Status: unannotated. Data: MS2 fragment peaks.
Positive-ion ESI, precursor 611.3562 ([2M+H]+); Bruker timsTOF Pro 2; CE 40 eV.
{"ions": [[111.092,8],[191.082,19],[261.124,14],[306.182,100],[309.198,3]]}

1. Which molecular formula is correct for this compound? C16H23N3O3
2. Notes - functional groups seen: amide, alcohol, urea, benzene ring, pyrrolidine
3. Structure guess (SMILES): C1(O)CN(C(=O)c2cccc(NC(=O)N(C)C)c2)CC1(C)C
